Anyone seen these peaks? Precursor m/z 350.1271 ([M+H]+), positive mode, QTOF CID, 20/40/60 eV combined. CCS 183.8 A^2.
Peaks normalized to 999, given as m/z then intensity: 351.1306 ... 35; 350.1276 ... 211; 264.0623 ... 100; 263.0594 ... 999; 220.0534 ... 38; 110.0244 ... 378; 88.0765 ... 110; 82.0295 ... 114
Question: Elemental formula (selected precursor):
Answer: C17H21ClN3O3+
Question: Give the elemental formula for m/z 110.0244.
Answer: C5H4NO2+
Question: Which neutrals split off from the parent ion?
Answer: C4H9NO (morpholine) to 263.0594
Question: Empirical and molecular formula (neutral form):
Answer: C17H20ClN3O3
Question: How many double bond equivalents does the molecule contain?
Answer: 9
Question: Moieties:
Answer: amide, tertiary amine, benzene ring, morpholine, aryl chloride
Question: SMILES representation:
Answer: Cc1cc(C(=O)NCC(c2cccc(Cl)c2)N2CCOCC2)on1
